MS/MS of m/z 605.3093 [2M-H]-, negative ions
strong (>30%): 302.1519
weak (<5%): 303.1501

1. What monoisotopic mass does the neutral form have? 303.1583
2. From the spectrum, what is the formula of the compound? C16H21N3O3
3. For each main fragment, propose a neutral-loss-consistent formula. 302.1519 C16H20N3O3-
4. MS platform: Bruker timsTOF Pro 2
5. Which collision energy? 40 eV
6. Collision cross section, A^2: 234.8
